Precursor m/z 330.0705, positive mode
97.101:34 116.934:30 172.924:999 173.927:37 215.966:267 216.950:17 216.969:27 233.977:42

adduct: [M+H]+
formula: C14H20BrNO3
fragments: 233.977 C7H9BrNO3+, 215.966 C7H7BrNO2+, 172.924 C5H2BrO2+
rdbe: 5
groups: amide; furan; aryl bromide
smiles: CC1CCCCC1OCCNC(=O)c1ccc(Br)o1
instrument: Bruker timsTOF Pro 2
collision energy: 40 eV
ccs: 171.2
